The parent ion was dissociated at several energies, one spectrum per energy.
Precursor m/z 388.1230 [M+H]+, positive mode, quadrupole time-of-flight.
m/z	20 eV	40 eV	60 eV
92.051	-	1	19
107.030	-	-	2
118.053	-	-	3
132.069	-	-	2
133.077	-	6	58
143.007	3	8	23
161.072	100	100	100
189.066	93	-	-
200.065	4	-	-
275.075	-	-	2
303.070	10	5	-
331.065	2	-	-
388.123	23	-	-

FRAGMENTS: 189.066 C10H9N2O2+; 143.007 C7H5ClF+
FORMULA: C20H19ClFN3O2
SMILES: Cn1c(=O)n(CC(=O)N(Cc2c(F)cccc2Cl)C2CC2)c2ccccc21
